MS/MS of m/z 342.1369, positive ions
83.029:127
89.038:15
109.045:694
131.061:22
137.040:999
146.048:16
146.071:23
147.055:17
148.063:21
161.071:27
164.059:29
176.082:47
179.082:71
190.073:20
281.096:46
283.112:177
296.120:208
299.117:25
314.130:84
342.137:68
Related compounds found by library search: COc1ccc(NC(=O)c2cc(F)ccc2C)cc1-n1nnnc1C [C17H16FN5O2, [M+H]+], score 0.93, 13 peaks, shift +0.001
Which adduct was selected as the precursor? [M+H]+
State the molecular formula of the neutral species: C17H16FN5O2
Putative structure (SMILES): COc1ccc(NC(=O)c2ccc(C)c(F)c2)cc1-n1nnnc1C
Instrument: Bruker timsTOF Pro 2
CE: stepped 20/40/60 eV
CCS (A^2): 189.4
